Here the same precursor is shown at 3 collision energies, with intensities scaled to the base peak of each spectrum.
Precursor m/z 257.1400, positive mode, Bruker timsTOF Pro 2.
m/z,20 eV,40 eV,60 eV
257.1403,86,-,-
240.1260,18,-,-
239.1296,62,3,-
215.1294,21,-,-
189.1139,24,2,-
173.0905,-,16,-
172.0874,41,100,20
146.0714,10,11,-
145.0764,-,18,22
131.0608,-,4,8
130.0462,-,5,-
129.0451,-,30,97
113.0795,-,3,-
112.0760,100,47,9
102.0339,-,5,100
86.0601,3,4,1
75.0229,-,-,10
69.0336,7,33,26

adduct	[M+H]+
fragments	239.1296 C14H15N4+, 215.1294 C12H15N4+, 189.1139 C10H13N4+, 172.0874 C10H10N3+, 146.0714 C8H8N3+, 129.0451 C8H5N2+, 112.0760 C6H10NO+, 69.0336 C4H5O+
formula	C14H16N4O
name	7-methyl-1-(quinoxalin-2-yl)-1,4-diazepan-5-one
smiles	CC1CC(=O)NCCN1c1cnc2ccccc2n1
